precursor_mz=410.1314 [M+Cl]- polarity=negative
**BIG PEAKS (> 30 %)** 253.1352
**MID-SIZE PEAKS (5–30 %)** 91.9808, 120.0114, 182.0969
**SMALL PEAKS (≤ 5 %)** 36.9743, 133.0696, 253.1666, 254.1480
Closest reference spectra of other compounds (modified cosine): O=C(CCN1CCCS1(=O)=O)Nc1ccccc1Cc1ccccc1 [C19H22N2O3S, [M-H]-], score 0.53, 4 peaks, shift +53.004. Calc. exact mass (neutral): 375.1617. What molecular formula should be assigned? C19H25N3O3S. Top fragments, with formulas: 253.1352 C16H17N2O-; 120.0114 C3H6NO2S-; 91.9808 CH2NO2S-. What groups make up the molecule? amide, sulfonamide, benzene ring, indole, piperidine. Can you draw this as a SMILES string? O=C(CCN1CCCS1(=O)=O)N1CCCCC1c1cc2ccccc2[nH]1. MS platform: Bruker timsTOF Pro 2. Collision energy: 40 eV. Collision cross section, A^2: 195.1.
